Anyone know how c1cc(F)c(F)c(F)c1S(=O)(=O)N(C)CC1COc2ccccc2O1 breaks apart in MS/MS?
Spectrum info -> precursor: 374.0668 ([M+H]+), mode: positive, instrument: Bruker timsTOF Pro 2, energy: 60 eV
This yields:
77.0386	11	C6H5+
81.0136	15
91.0544	21	C7H7+
95.0491	3	C6H7O+
103.0533	3	C8H7+
103.0559	2
119.0105	12
121.0288	27	C7H5O2+
131.0109	100	C6H2F3+
136.0532	9
147.0057	59
147.0438	10	C9H7O2+
159.0166	29
194.9736	11
